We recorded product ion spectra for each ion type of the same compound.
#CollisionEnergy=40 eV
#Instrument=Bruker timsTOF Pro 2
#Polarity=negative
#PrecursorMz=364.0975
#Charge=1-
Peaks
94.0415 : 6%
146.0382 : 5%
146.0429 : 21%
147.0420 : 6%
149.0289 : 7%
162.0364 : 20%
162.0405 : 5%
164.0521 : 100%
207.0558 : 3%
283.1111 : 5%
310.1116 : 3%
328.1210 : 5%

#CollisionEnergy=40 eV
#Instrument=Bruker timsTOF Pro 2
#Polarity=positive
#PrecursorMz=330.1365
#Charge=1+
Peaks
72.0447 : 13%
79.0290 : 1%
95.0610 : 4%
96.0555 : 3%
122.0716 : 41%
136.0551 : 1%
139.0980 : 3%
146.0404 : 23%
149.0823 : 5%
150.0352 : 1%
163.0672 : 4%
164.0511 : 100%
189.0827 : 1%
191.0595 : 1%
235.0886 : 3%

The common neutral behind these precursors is 329.1281 from 364.0975 as [M+Cl]-, 329.1292 from 330.1365 as [M+H]+.
formula	C16H16FN5O2
fragments	from the [M+H]+ precursor, 164.0511 C9H7FNO+, 149.0823 C7H9N4+, 146.0404 C9H5FN+, 122.0716 C6H8N3+, 72.0447 C3H6NO+
name	7-fluoro-2-oxo-N-{2-[(pyrazin-2-yl)amino]ethyl}-1,2,3,4-tetrahydroquinoline-4-carboxamide
smiles	c1c(F)ccc2c1NC(=O)CC2C(=O)NCCNc1cnccn1
